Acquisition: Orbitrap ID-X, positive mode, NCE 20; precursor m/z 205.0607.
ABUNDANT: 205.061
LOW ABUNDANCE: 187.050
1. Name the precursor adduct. [M+H]+
2. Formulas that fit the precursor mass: C10H8N2O3 (-0.3 ppm), C7H12ClF3O (+2.7 ppm), C5H9ClN6O (+3.9 ppm), C5H11F3N2OS (-4.9 ppm); 6 CHNOPSFCl formulas within 5 ppm
3. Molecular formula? C10H8N2O3
4. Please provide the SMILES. O=C(O)c1cc(=O)n(-c2ccccc2)[nH]1
